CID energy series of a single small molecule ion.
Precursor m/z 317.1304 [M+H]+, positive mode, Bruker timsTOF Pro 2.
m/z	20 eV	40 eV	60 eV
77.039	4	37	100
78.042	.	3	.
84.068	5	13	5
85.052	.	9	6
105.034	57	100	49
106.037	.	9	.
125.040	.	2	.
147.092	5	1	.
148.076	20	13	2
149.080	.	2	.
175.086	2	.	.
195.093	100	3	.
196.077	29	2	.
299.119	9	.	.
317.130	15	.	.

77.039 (C6H5+) becomes the base peak at high energy, while 195.093 (C10H12FN2O+) holds that role at low energy.
- Which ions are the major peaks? 196.077 C10H11FNO2+; 195.093 C10H12FN2O+; 148.076 C9H10NO+; 105.034 C7H5O+; 84.068 C4H8N2+; 77.039 C6H5+
- State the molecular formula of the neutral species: C17H17FN2O3
- Any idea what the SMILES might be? c1cccc(F)c1OCC(=O)NCCNC(=O)c1ccccc1
- What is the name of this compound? 2-(2-fluorophenoxy)-N-[2-(phenylformamido)ethyl]acetamide
